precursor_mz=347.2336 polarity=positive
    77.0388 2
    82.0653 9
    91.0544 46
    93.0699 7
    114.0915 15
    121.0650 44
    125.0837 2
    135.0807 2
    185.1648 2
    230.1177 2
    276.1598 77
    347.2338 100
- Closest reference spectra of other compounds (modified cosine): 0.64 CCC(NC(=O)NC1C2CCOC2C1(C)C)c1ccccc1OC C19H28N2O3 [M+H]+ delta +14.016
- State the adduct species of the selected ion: [M+H]+
- Possible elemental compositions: C17H31FN2O4 (-1.3 ppm), C20H30N2O3 (+2.0 ppm), C18H29F3N2O (+9.0 ppm); 20 CHNOPSFCl formulas within 10 ppm
- Neutral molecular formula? C20H30N2O3
- Write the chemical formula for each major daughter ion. 276.1598 C16H22NO3+, 121.0650 C8H9O+, 114.0915 C6H12NO+, 93.0699 C7H9+, 91.0544 C7H7+, 82.0653 C5H8N+
- Degree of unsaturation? 7
- Please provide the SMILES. COc1ccccc1CCC(=O)N1CC(OC)CC1CN1CCCC1
- Instrument: Bruker timsTOF Pro 2
- Collision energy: stepped 20/40/60 eV
- Collision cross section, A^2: 178.6
